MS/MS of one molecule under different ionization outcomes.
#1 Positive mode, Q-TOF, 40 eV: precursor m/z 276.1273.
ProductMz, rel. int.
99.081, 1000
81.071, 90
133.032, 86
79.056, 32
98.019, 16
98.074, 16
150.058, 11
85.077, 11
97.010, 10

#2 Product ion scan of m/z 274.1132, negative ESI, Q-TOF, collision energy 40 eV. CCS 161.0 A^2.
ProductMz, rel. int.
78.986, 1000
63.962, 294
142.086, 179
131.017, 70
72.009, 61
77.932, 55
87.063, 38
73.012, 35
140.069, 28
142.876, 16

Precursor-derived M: 275.1200 from 276.1273 as [M+H]+, 275.1205 from 274.1132 as [M-H]-.
formula	C12H21NO4S
fragments	from the [M+H]+ precursor, 133.032 C5H9O2S+, 99.081 C6H11O+, 81.071 C6H9+
smiles	CC1CC(C)C(C(=O)NC2(C)CCS(=O)(=O)C2)O1
